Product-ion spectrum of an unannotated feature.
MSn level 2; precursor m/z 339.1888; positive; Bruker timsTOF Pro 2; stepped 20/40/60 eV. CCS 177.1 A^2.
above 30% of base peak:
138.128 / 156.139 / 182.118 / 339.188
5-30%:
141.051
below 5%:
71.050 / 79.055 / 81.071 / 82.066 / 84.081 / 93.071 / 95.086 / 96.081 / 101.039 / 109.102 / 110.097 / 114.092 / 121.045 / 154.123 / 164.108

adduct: [M+H]+
precursor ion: C18H25F2N2O2+
fragments: 182.118 C10H16NO2+; 156.139 C9H18NO+; 138.128 C9H16N+
formula: C18H24F2N2O2
groups: urea; benzene ring; piperidine; aryl fluoride
name: N-[2-(2,5-difluorophenyl)ethyl]-4-(oxolan-2-yl)piperidine-1-carboxamide
smiles: O=C(NCCc1cc(F)ccc1F)N1CCC(C2CCCO2)CC1
